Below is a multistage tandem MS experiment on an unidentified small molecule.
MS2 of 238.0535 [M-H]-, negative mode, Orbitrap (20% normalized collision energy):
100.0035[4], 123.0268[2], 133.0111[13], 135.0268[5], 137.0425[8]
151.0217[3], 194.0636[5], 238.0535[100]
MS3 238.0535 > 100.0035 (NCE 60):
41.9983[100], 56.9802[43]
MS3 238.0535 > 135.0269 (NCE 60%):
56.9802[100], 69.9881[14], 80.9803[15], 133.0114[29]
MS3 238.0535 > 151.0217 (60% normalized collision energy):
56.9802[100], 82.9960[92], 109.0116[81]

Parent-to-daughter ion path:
C11H12NO3S- -(C8H10S)-> C3H2NO3-
C11H12NO3S- -(C3H5NO3)-> C8H7S-
C11H12NO3S- -(C3H5NO2)-> C8H7OS-
formula: C11H13NO3S
smiles: O=C(O)CNC(=O)c1cc2c(s1)CCCC2
name: 2-(4,5,6,7-tetrahydro-1-benzothiophen-2-ylformamido)acetic acid
